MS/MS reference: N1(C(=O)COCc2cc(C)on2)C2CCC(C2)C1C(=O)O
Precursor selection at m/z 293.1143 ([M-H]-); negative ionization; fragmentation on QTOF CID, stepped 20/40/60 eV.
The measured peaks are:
82.0304;9 <C4H4NO->, 96.0457;4 <C5H6NO->, 138.0926;15 <C8H12NO->, 140.0720;100 <C7H10NO2->, 197.0680;2 <C9H11NO4->, 293.1148;85 <C14H17N2O5->
CCS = 169.2
